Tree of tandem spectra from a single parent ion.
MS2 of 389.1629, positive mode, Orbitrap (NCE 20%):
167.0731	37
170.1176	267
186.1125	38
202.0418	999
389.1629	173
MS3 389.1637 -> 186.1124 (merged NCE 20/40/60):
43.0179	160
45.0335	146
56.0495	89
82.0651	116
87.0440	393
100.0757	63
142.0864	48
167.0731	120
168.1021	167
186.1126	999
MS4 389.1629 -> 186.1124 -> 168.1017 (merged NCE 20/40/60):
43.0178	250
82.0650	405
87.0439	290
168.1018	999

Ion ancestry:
C21H26ClN2O3+ -(C12H10ClN)-> C9H16NO3+ -(H2O)-> C9H14NO2+
Adduct: [M+H]+
Formula: C21H25ClN2O3
Smiles: O=C(O)CCCN1CCC(OC(c2ccc(Cl)cc2)c2ccccn2)CC1
Name: Bepotastine
